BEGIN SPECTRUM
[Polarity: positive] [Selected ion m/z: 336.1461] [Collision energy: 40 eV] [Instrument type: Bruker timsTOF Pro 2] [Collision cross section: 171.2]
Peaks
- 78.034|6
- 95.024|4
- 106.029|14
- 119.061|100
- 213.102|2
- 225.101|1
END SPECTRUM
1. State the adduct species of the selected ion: [M+H]+
2. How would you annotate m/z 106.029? C6H4NO+
3. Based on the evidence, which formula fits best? C18H17N5O2
4. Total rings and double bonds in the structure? 13
5. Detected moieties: amide, benzene ring, pyridine, pyrazole
6. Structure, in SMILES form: CN(C(=O)c1ccncc1)c1ccc(CNC(=O)c2cc[nH]n2)cc1
